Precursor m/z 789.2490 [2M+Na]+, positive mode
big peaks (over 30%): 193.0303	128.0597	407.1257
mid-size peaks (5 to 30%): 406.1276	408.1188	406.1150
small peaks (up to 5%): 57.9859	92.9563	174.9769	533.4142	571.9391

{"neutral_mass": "383.1304", "formula": "C20H21N3O3S", "smiles": "c1cc(-c2noc(C3(S(=O)(=O)c4cc(C)ccc4C)CCCC3)n2)ccn1", "instrument": "Bruker timsTOF Pro 2", "collision_energy": "60 eV", "ccs": "261.9"}
